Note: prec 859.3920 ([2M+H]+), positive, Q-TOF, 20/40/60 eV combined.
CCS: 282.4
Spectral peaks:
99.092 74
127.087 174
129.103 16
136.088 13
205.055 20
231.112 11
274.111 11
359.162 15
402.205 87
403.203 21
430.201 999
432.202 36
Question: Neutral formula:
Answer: C22H28ClN5O2
Question: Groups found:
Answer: amide; lactam; tertiary amine; benzene ring; piperazine; pyrazole; aryl chloride
Question: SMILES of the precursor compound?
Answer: CN1CCN(CC(=O)N2Cc3cnn(-c4ccccc4Cl)c3CC(C)(C)C2)CC1=O
